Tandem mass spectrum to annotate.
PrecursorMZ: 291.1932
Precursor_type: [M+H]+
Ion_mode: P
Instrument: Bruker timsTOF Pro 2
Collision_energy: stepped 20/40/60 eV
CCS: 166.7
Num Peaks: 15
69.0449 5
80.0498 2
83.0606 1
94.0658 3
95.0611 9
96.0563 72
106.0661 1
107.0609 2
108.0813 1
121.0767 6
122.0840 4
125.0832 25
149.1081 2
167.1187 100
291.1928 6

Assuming [M+H]+, subtracting the adduct gives 291.1932 - 1.0073 = 290.1859 Da for the neutral.
Q: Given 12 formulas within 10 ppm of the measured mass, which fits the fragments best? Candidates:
C14H22N6O +1.4 ppm, 100%
C11H23FN6O2 -2.5 ppm, 95%
C12H27N4O2P -4.3 ppm, 95%
Fragment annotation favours C14H22N6O, with a +1.4 ppm error and RDBE of 7.
Reading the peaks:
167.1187 C9H15N2O+, loss of C5H8N4
125.0832 C5H9N4+, loss of C9H14N2O
122.0840 C7H10N2+, loss of C7H13N4O
121.0767 C7H9N2+, loss of C7H14N4O
96.0563 C4H6N3+, loss of C10H17N3O
95.0611 C5H7N2+, loss of C9H16N4O
69.0449 C3H5N2+, loss of C11H18N4O
Annotated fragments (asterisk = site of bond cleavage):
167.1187 *C1CCCOC1c1ccnn1C
125.0832 *CNCc1cnn(C)n1
96.0563 *Cc1cnn(C)n1
95.0611 *C(*)c1ccnn1C
Match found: C14H22N6O / Cn1ncc(CNCC2CCCOC2c2ccnn2C)n1
